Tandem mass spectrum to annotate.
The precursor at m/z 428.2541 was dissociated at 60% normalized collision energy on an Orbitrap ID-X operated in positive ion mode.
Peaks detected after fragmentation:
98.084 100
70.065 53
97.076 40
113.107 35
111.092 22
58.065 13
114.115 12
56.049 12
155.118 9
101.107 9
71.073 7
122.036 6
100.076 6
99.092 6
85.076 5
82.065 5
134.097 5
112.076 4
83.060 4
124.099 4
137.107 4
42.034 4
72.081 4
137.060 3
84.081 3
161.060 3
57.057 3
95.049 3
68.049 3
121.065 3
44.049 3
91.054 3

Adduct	[M+H]+
Formula	C24H33N3O4
Name	ranolazine
Smiles	C(Oc1ccccc1OC)C(O)CN1CCN(CC(=O)Nc2c(C)cccc2C)CC1
